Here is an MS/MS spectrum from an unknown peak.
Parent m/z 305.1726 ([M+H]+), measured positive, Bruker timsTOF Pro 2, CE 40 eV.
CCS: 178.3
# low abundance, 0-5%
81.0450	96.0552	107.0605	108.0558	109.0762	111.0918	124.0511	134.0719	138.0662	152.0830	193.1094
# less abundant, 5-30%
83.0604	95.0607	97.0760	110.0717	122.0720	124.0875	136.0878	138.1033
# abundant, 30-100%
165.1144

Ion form [M+H]+; neutral M computed as 305.1726 - 1.0073 = 304.1653.
Elemental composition C14H20N6O2 (+1.8 ppm, RDBE 8), picked from 23 formulas within 10 ppm.
So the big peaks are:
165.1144 C8H13N4+, loss of C6H8N2O2
138.1033 C7H12N3+, loss of C7H9N3O2
124.0875 C6H10N3+, loss of C8H11N3O2
110.0717 C5H8N3+, loss of C9H13N3O2
95.0607 C5H7N2+, loss of C9H14N4O2
The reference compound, CCCc1noc(CN2CCN(c3cnn(C)c3)C(=O)C2)n1, has the formula C14H20N6O2.
